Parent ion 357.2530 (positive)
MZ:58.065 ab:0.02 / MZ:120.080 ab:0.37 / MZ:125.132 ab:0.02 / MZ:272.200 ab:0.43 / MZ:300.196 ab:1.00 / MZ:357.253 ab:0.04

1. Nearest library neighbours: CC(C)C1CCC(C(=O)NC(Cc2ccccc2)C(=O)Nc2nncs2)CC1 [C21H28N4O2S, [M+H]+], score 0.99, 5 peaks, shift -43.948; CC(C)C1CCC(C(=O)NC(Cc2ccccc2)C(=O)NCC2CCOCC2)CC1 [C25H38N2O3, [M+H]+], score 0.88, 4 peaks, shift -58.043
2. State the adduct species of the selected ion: [M+H]+
3. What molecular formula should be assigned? C22H32N2O2
4. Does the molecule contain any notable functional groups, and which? amide, benzene ring
5. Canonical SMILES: CC(C)C1CCC(C(=O)NC(Cc2ccccc2)C(=O)NC2CC2)CC1
6. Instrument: Orbitrap ID-X
7. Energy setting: 15% (normalized)
